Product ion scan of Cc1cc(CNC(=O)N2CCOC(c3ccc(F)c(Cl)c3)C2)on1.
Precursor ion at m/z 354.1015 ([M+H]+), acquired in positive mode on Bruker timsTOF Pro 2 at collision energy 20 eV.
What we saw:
m/z 354.1017|17 [C16H18ClFN3O3+]; 242.0383|7 [C11H10ClFNO2+]; 241.0542|3 [C11H11ClFN2O+]; 216.0589|100 [C10H12ClFNO+]; 198.0485|5 [C10H10ClFN+].
